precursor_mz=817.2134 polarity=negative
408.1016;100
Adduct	[2M-H]-
Formula	C21H19N3O4S
Rdbe	14
Instrument	Bruker timsTOF Pro 2
Collision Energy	20 eV
Ccs	264.9
